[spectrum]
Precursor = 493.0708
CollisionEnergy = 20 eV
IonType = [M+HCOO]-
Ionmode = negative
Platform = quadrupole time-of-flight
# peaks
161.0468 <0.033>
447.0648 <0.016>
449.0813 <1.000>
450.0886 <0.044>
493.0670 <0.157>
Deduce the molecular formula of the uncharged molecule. C18H17ClN6O4S. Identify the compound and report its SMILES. NC(=O)c1cnn2c(C(=O)N3CCN(S(=O)(=O)c4ccccc4Cl)CC3)ccnc12.
